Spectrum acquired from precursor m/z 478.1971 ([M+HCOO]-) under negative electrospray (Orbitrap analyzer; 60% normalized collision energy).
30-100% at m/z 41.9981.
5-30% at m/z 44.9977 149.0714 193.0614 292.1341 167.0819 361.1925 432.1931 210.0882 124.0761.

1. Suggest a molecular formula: C25H27N3O4
2. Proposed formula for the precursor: C26H28N3O6-
3. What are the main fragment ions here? 292.1341 C19H18NO2-; 193.0614 C9H9N2O3-; 167.0819 C8H11N2O2-; 149.0714 C8H9N2O-; 41.9981 CNO-
4. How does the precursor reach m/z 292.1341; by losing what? C7H10N2O4
5. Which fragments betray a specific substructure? 41.9981 = cyanate
6. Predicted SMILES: CC1Cc2cc(-c3ccc(CNC(=O)C4CCC5(CC4)NC(=O)NC5=O)cc3)ccc2O1
